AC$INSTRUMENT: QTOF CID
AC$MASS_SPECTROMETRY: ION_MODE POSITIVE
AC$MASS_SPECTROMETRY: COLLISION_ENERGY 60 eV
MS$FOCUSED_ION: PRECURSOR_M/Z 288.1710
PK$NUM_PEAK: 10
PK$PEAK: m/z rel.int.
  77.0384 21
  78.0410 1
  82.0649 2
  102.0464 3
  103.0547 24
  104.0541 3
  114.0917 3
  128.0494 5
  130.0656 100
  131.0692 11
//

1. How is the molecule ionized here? [M+H]+
2. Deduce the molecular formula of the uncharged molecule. C16H21N3O2
3. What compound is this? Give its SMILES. COCC1(C(N)=O)CCCN1Cc1cccc2[nH]ccc12
